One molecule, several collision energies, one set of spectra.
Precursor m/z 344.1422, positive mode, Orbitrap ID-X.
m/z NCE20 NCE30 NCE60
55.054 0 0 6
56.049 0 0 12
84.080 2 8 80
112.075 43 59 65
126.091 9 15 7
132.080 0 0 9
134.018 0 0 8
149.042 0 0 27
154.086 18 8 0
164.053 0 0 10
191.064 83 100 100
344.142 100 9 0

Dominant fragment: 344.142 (C18H22N3O2S+) at low energy, 191.064 (C10H11N2S+) at high energy.
- How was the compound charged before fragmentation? [M+H]+
- Assign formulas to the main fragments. 191.064 C10H11N2S+, 154.086 C8H12NO2+, 126.091 C7H12NO+, 112.075 C6H10NO+, 84.080 C5H10N+, 56.049 C3H6N+
- Identify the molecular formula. C18H21N3O2S
- Candidate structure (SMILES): CC(=O)N1CCC(C(=O)Nc2nc(-c3ccccc3C)cs2)CC1
